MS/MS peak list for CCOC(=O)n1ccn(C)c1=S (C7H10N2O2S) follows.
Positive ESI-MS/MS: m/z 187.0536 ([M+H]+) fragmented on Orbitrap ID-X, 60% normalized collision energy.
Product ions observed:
```
  m/z 42.0336, I 7
  m/z 44.0492, I 8
  m/z 56.0491, I 30
  m/z 57.0569, I 100
  m/z 58.9946, I 9
  m/z 62.9895, I 7
  m/z 74.0054, I 15
  m/z 83.0598, I 9
  m/z 88.0210, I 23
  m/z 100.0084, I 5, label C3H4N2S+
  m/z 115.0319, I 42, label C4H7N2S+
```
